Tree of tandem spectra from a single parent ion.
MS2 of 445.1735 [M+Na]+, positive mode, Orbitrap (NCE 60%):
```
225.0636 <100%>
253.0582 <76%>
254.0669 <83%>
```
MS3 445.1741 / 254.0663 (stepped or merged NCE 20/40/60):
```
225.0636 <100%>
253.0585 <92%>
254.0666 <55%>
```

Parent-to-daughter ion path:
C24H26N2NaO5+, minus C12H15O2 gives C12H11N2NaO3+
Q: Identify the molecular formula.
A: C24H26N2O5
Q: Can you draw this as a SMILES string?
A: COc1ccc(NC(=O)c2ccco2)cc1NC(=O)COc1cc(C)ccc1C(C)C
